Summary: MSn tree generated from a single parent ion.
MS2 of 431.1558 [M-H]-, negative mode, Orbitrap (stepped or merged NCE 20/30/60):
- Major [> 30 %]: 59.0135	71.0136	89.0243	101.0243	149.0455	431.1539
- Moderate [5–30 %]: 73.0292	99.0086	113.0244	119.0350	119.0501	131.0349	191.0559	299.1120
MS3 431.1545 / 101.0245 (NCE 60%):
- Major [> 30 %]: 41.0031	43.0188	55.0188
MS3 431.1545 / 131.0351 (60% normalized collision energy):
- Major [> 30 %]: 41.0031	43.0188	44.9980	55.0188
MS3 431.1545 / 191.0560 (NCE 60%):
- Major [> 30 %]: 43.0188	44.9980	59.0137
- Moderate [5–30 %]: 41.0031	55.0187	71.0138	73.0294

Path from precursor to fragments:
C19H27O11-, minus C15H22O8 gives C4H5O3-
C19H27O11-, minus C14H20O7 gives C5H7O4-
C19H27O11-, minus C12H16O5 gives C7H11O6-
Question: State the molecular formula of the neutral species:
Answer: C19H28O11
Question: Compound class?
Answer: Carbohydrates and carbohydrate conjugates
Question: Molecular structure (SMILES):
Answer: OCC1(O)COC(OCC2OC(OCCc3ccc(O)cc3)C(O)C(O)C2O)C1O
Question: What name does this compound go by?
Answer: Osmanthuside H
